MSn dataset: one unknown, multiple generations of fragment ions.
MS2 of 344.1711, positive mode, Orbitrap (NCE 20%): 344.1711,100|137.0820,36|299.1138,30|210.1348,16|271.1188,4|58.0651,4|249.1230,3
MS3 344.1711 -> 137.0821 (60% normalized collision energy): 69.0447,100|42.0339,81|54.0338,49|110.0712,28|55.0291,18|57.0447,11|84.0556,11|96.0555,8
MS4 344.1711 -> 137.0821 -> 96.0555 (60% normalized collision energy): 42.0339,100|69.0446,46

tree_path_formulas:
C17H22N5O3+ -(C11H13NO3)-> C6H9N4+ -(C2H3N)-> C4H6N3+
1. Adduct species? [M+H]+
2. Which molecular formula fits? C17H21N5O3
3. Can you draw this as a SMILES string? Cc1nnc2n1CC(C(=O)N(C)C)N(C(=O)Cc1cccc(O)c1)C2
